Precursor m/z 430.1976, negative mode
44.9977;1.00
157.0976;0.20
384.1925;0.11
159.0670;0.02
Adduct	[M+HCOO]-
Neutral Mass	385.2002
Formula	C21H27N3O4
Fragments	384.1925 C21H26N3O4-, 157.0976 C7H13N2O2-
Smiles	CNC(=O)CC1CN(C(=O)NCCc2ccc(OC)c3ccccc23)CC1O
Instrument	Orbitrap ID-X
Collision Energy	NCE 20%
